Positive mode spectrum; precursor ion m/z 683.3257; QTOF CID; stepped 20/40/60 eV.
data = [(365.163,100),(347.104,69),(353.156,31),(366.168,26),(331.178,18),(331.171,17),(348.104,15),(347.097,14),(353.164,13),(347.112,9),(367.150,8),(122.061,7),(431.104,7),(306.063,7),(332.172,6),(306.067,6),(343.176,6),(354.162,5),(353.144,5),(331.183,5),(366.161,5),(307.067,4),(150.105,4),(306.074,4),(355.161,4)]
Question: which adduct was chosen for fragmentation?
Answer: [2M+Na]+
Question: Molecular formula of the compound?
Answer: C17H22N4O3
Question: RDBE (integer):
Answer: 9
Question: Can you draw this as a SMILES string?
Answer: CC1Cc2c(nn(C)c2C(=O)NCc2ncoc2C2CC2)C(C)O1
